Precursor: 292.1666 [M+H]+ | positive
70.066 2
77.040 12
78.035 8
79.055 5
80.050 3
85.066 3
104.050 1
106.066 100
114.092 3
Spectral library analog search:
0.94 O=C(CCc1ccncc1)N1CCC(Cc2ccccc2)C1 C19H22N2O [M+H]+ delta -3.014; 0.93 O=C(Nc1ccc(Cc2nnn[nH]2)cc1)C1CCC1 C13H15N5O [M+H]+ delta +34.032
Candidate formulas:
C15H21N3O3 (+3.5 ppm), C13H18FN7 (-5.0 ppm), C10H21F4N3O2 (+8.0 ppm); 16 CHNOPSFCl formulas within 10 ppm
Chemical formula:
C15H21N3O3
Functional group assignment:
amide, lactam, alcohol, pyridine
Structure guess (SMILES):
O=C(CN1CCCCC(O)C1=O)NCCc1ccncc1
Instrument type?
Bruker timsTOF Pro 2
Energy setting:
60 eV
CCS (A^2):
161.8
